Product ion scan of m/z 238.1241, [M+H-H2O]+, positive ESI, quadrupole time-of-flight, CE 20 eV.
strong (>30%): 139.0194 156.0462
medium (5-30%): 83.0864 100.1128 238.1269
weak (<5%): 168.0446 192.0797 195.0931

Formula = C13H18FNO3
Groups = amide; phenol; alcohol; benzene ring; aryl fluoride
Smiles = CC(C)C(O)CCNC(=O)c1c(O)cccc1F
